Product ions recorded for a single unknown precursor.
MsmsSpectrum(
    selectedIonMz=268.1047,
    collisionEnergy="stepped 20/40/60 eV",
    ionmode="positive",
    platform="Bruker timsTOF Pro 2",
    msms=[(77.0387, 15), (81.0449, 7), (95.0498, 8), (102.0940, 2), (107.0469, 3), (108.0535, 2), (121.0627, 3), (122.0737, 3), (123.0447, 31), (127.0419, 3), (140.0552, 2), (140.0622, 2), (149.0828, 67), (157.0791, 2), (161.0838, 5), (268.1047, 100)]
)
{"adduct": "[M+Na]+", "neutral_mass": "245.1164", "fragments": "149.0828 C9H11NO+, 95.0498 C6H7O+, 77.0387 C6H5+", "formula": "C13H15N3O2", "rdbe": "8", "groups": "amide; methoxy; benzene ring; pyrazole", "smiles": "COc1ccc(CNC(=O)Cn2cccn2)cc1"}
